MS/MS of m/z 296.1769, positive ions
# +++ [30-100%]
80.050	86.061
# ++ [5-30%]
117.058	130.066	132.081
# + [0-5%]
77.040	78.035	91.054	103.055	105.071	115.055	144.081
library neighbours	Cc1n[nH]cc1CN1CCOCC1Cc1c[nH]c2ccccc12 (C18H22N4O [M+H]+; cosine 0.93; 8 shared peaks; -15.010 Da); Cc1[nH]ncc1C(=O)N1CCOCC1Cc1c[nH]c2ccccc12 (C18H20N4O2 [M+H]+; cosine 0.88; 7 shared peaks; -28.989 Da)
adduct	[M+H]+
formula	C18H21N3O
fragments	130.066 C9H8N+; 86.061 C4H8NO+; 80.050 C5H6N+
groups	tertiary amine, benzene ring, indole, morpholine
smiles	c1ccc2c(CC3COCCN3Cc3cc[nH]c3)c[nH]c2c1
instrument	Bruker timsTOF Pro 2
collision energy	60 eV
ccs	166.5
